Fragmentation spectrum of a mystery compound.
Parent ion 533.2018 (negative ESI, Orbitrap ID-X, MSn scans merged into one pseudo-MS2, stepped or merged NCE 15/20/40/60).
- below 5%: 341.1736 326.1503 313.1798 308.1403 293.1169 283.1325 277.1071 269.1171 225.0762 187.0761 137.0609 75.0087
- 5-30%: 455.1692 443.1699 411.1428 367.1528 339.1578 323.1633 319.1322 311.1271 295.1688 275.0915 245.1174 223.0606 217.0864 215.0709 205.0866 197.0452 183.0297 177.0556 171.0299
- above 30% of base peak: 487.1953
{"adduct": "[M+HCOO]-", "neutral_mass": "488.2046", "precursor_ion": "C27H33O11-", "neutral_losses": "CH2O2 (formic acid from the adduct) to 487.1953", "formula": "C26H32O9", "rdbe": "11", "class": "Lipids and lipid-like molecules > Steroids and steroid derivatives > Steroid lactones", "groups": "ester; lactone; ketone; alcohol; methoxy", "smiles": "C=C1CC2C3(C)C(=C(O)C(=O)C2(C)C2(C(=O)OC)C(=O)C(C)OC(=O)C12C)C(C)(C)C(=O)CC3O"}
